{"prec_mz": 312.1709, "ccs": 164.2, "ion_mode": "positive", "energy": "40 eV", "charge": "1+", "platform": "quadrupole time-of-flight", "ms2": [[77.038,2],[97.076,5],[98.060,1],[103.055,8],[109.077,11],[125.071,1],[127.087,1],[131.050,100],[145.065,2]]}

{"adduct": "[M+H]+", "formula": "C18H21N3O2", "groups": "secondary amine; benzene ring; furan; pyrazole", "smiles": "Cc1c(C2OCCC2NCc2coc3ccccc23)cnn1C"}
